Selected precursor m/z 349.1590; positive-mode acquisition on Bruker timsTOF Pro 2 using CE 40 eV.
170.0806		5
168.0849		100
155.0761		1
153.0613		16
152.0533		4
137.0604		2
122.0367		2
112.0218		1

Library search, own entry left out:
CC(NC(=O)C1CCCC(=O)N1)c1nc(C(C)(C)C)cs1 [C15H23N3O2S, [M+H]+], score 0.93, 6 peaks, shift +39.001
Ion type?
[M+H]+
Q: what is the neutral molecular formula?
C18H24N2O3S
Interpreted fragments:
168.0849 C9H14NS+, 153.0613 C8H11NS+, 152.0533 C8H10NS+
Loss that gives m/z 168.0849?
C9H11NO3
Proposed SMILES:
COc1ccccc1OCC(=O)NC(C)c1nc(C(C)(C)C)cs1
Exam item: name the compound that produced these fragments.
N-[1-(4-tert-butyl-1,3-thiazol-2-yl)ethyl]-2-(2-methoxyphenoxy)acetamide
